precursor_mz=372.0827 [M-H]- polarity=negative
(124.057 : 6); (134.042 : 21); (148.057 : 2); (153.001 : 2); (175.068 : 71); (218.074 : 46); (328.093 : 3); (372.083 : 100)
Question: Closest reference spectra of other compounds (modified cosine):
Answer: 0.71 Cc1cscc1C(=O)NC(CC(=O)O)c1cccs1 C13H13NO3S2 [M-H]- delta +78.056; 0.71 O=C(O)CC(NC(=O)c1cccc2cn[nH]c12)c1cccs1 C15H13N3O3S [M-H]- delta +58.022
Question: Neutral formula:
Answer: C18H16FN3O3S
Question: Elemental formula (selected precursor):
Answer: C18H15FN3O3S-
Question: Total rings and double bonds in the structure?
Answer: 12
Question: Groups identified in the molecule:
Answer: carboxylic acid, amide, benzene ring, thiophene, pyrazole, aryl fluoride
Question: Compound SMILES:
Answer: Cc1cc(F)ccc1-n1ccc(C(=O)NC(CC(=O)O)c2ccsc2)n1
Question: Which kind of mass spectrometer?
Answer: Bruker timsTOF Pro 2
Question: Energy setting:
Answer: stepped 20/40/60 eV
Question: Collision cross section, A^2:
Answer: 193.7
